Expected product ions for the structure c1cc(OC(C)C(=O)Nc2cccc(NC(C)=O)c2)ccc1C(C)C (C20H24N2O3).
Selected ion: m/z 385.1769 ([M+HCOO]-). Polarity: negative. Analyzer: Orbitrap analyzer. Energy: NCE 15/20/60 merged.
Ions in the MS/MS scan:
44.9977   7; 108.0448   3; 119.0496   2; 135.0807   60; 146.0477   2; 150.0553   5; 161.0712   9; 203.0818   5; 225.1387   13; 267.1492   17; 339.1705   100
